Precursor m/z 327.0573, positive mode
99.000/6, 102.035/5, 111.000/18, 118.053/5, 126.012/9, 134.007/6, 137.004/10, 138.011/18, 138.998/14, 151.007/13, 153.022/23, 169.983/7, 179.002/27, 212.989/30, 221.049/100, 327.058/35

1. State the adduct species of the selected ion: [M+H]+
2. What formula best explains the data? C14H15ClN2O3S
3. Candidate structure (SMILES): CCOC(=O)C(CC)Sc1nnc(-c2ccccc2Cl)o1
4. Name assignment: ethyl 2-{[5-(2-chlorophenyl)-1,3,4-oxadiazol-2-yl]sulfanyl}butanoate
5. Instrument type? Bruker timsTOF Pro 2
6. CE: 20/40/60 eV combined
7. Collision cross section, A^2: 172.5
